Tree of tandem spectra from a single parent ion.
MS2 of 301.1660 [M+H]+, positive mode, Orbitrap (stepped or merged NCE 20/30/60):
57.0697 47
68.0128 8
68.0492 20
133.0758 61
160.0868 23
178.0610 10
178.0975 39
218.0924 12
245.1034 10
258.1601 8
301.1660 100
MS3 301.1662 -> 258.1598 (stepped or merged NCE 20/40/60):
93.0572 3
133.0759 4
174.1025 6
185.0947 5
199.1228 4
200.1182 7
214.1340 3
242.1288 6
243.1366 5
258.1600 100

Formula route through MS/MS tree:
C16H21N4O2+ -(CHNO)-> C15H20N3O+
Elemental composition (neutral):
C16H20N4O2
Output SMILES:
Cc1cc(C(=O)Nc2cc(C(C)(C)C)no2)nc(C2CC2)n1
